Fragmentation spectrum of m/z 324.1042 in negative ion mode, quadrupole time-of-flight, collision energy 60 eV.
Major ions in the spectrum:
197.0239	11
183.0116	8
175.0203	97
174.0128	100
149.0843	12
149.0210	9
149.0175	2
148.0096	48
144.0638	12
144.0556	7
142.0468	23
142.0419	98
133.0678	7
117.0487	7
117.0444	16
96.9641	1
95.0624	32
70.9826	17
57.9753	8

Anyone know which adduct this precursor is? [M-H]-. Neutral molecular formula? C15H15N7S. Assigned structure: c1ccncc1-c1cn2nc(NCc3cn(C)nc3C)sc2n1. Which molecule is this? N-[(1,3-dimethyl-1H-pyrazol-4-yl)methyl]-6-(pyridin-3-yl)imidazo[2,1-b][1,3,4]thiadiazol-2-amine.
